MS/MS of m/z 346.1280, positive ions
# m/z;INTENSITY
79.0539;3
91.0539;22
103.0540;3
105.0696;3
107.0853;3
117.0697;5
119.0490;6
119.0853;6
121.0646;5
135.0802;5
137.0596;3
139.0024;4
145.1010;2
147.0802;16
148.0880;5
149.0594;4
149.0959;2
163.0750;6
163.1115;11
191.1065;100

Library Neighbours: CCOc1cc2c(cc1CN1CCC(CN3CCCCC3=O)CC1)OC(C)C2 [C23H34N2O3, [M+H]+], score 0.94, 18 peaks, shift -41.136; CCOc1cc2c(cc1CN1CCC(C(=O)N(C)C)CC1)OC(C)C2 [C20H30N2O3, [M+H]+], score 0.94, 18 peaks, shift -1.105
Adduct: [M+H]+
Neutral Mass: 345.1212
Formula: C18H19NO6
Precursor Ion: C18H20NO6+
Fragments: 191.1065 C12H15O2+; 147.0802 C10H11O+; 91.0539 C7H7+
Smiles: CCOc1cc2c(cc1CNC(=O)c1ccc(C(=O)O)o1)OC(C)C2
Instrument: Orbitrap ID-X
Collision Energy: merged NCE 20/30/60
